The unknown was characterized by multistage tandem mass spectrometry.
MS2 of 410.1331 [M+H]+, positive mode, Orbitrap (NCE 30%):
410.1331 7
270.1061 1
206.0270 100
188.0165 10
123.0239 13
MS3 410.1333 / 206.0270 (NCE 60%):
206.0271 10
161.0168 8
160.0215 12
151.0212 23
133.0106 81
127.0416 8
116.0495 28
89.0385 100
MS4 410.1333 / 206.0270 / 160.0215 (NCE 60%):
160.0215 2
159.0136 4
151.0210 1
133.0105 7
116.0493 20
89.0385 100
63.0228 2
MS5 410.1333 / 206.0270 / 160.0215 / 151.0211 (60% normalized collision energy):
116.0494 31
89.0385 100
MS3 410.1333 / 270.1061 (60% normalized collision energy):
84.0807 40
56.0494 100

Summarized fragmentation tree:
C22H21FN3O2S+, minus C7H5FO2 gives C15H16N3S+
{"formula": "C22H20FN3O2S", "name": "1-(3-fluorobenzoyl)-4-(5-phenyl-1,3-thiazole-4-carbonyl)-1,4-diazepane", "smiles": "O=C(c1cccc(F)c1)N1CCCN(C(=O)c2ncsc2-c2ccccc2)CC1"}
